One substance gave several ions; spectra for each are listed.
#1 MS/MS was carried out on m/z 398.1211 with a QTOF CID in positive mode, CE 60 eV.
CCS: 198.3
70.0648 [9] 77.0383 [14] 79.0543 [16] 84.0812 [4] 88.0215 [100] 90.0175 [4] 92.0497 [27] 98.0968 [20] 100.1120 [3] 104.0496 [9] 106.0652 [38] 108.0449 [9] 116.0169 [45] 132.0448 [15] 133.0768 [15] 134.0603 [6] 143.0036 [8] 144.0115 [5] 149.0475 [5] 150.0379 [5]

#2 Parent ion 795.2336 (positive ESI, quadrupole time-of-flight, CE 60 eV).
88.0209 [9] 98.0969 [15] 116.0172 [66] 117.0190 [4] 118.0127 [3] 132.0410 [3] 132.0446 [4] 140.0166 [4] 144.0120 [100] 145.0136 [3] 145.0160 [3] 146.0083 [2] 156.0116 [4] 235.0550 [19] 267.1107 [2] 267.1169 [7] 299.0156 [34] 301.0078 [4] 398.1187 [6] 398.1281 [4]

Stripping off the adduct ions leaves 397.1138 from 398.1211 as [M+H]+; 397.1132 from 795.2336 as [2M+H]+.
{"formula": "C17H23N3O4S2", "fragments": "from the [M+H]+ precursor, 116.0169 C4H6NOS+, 106.0652 C7H8N+, 98.0968 C6H12N+, 92.0497 C6H6N+, 88.0215 C3H6NS+", "smiles": "O=C(CN1CSCC1=O)Nc1ccc(S(=O)(=O)N2CCCCCC2)cc1"}
